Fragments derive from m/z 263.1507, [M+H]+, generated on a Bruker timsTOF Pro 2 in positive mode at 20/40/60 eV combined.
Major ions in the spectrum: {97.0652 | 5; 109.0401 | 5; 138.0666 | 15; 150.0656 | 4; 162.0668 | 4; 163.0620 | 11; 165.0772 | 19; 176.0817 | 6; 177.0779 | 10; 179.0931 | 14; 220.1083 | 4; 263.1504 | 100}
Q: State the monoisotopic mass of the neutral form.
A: 262.1430
Q: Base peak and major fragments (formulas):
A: 220.1083 C11H14N3O2+, 179.0931 C8H11N4O+, 177.0779 C8H9N4O+, 176.0817 C9H10N3O+, 165.0772 C7H9N4O+, 163.0620 C7H7N4O+, 162.0668 C8H8N3O+, 97.0652 C6H9O+
Q: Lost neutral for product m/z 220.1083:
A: C2H5N
Q: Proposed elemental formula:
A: C13H18N4O2
Q: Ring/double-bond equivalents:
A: 7
Q: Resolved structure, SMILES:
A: Cc1noc2ncnc(N(C)CC3CCCOC3)c12
